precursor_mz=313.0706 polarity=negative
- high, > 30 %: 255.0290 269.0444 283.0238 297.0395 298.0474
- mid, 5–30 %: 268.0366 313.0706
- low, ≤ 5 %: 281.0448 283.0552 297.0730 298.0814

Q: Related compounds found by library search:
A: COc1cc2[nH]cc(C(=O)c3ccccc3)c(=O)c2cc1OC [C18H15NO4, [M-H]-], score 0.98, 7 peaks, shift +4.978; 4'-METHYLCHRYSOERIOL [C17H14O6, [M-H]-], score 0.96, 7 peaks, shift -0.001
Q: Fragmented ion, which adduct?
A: [M-H]-
Q: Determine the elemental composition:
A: C17H14O6
Q: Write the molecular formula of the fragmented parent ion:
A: C17H13O6-
Q: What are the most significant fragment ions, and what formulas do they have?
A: 298.0474 C16H10O6-, 297.0395 C16H9O6-, 283.0238 C15H7O6-, 269.0444 C15H9O5-, 268.0366 C15H8O5-, 255.0290 C14H7O5-
Q: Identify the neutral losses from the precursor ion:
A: CH3 (a methyl radical) to 298.0474
Q: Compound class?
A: Phenylpropanoids and polyketides > Flavonoids
Q: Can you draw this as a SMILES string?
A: COc1cc(O)c2c(=O)cc(-c3ccc(O)c(OC)c3)oc2c1
Q: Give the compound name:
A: Velutin
Q: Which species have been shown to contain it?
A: Lethedon tannensis, Artemisia gmelinii and others
Q: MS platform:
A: Orbitrap ID-X
Q: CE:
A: 45% (normalized)
